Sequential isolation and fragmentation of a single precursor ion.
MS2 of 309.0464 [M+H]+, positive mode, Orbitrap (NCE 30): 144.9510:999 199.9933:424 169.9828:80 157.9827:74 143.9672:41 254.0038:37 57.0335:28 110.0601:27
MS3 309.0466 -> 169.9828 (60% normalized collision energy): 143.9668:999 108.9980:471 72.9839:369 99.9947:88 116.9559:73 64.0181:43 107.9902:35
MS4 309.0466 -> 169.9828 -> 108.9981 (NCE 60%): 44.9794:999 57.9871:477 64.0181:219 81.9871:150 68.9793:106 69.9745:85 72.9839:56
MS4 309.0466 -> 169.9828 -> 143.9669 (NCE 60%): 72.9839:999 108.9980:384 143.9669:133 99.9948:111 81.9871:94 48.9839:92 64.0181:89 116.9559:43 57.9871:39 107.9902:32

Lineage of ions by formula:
C14H14ClN2O2S+ -(C7H9NO2)-> C7H5ClNS+ -(C2H2Cl)-> C5H3NS+
C14H14ClN2O2S+ -(C7H9NO2)-> C7H5ClNS+ -(C2H2)-> C5H3ClNS+
- Best-fit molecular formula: C14H13ClN2O2S
- Elucidated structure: s1c(Cl)ccc1C(=O)N1CC(Oc2ccnc(C)c2)C1
